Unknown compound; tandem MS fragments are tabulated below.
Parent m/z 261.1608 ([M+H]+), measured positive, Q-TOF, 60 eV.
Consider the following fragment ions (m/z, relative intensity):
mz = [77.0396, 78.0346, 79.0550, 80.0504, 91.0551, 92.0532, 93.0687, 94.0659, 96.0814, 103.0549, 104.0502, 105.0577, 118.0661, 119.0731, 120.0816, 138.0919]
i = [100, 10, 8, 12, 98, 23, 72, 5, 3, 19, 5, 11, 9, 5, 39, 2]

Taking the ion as [M+H]+, the neutral mass is 261.1608 - 1.0073 = 260.1535 Da.
10 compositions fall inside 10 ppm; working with C15H20N2O2 (+4.0 ppm; RDBE 7).
The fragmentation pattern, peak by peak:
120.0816 C8H10N+, loss of C7H11NO2
105.0577 C7H7N+, loss of C8H14NO2
103.0549 C8H7+, loss of C7H14N2O2
91.0551 C7H7+, loss of C8H14N2O2
80.0504 C5H6N+, loss of C10H15NO2
78.0346 C5H4N+, loss of C10H17NO2
77.0396 C6H5+, loss of C9H16N2O2
Fragment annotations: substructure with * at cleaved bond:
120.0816 *c1ccc(C(C)C)cn1
80.0504 *c1ccc(*)nc1
78.0346 *c1ccc(*)nc1
Formula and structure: C15H20N2O2; CC(C)c1ccc(C(=O)N2CCC23CCOC3)nc1
